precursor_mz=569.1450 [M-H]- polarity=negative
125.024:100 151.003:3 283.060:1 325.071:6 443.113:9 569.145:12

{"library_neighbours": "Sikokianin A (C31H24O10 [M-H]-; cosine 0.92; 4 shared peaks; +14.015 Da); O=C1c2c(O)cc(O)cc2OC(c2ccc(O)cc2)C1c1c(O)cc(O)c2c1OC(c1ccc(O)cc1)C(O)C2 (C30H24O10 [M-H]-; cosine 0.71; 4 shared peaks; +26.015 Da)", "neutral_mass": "570.1526", "formula": "C32H26O10", "class": "Biflavonoids and polyflavonoids", "np_class": "Shikimates and Phenylpropanoids > Flavonoids", "groups": "ketone; phenol; methoxy; benzene ring", "name": "(-)-CHAMAEJASMENIN B", "smiles": "COc1ccc(C2Oc3cc(O)cc(O)c3C(=O)C2C2C(=O)c3c(O)cc(O)cc3OC2c2ccc(OC)cc2)cc1", "reported_from": "Stellera chamaejasme, Wikstroemia sikokiana, Wikstroemia indica", "instrument": "Orbitrap ID-X", "collision_energy": "NCE 20"}
